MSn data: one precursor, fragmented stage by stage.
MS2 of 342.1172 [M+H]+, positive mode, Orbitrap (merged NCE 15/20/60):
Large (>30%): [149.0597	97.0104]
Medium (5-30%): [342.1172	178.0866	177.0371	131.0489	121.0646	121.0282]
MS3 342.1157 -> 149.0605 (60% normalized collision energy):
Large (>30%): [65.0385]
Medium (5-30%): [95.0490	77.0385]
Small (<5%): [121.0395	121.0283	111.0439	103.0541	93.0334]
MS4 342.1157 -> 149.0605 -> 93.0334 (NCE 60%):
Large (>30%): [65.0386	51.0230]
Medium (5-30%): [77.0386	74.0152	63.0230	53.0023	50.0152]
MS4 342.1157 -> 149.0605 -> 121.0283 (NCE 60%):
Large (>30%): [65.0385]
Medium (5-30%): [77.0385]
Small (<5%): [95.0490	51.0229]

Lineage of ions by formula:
C19H20NO3S+ -(C10H11NOS)-> C9H9O2+ -(C3H4O)-> C6H5O+
C19H20NO3S+ -(C10H11NOS)-> C9H9O2+ -(C2H4)-> C7H5O2+
formula: C19H19NO3S
smiles: CCOc1ccccc1C(=O)N(Cc1ccoc1)Cc1cccs1
